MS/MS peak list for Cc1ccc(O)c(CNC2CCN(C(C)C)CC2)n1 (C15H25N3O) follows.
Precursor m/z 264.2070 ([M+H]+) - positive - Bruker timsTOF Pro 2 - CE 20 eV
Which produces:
large, above 30% of base peak at m/z 126.128, 264.207.
medium, 5-30% at m/z 84.082, 122.060, 143.155.
small, below 5% at m/z 134.097.
CCS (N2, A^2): 248.3
